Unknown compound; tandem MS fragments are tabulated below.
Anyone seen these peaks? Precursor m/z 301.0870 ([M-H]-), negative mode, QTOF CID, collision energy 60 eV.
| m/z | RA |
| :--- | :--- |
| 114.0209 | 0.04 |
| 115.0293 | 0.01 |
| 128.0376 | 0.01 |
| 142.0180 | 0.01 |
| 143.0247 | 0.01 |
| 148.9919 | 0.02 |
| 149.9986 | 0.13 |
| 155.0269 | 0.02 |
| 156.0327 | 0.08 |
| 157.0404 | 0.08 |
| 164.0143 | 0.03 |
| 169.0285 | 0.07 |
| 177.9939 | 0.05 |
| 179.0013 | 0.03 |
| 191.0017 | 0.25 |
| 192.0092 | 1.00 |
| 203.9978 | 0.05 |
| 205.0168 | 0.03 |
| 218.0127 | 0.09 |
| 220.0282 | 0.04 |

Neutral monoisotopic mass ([M-H]-): 301.0870 + 1.0073 = 302.0943 Da
Formula: C15H15ClN4O, +2.8 ppm, RDBE 10 (one of 56 candidates at 10 ppm).
Main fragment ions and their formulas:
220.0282 C10H7ClN3O-, loss of C5H7N
218.0127 C10H5ClN3O-, loss of C5H9N
203.9978 C9H3ClN3O-, loss of C6H11N
192.0092 C9H5ClN2O-, loss of C6H9N2
191.0017 C9H4ClN2O-, loss of C6H10N2
177.9939 C8H3ClN2O-, loss of C7H11N2
157.0404 C9H5N2O-, loss of C6H9ClN2
149.9986 C7H3ClN2-, loss of C8H11N2O
114.0209 C7H2N2-, loss of C8H12ClN2O
Taken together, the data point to 1-[(6-chloro-4-oxo-3,4-dihydroquinazolin-2-yl)methyl]piperidine-4-carbonitrile (C15H15ClN4O; N#CC1CCN(Cc2nc3ccc(Cl)cc3c(=O)[nH]2)CC1).
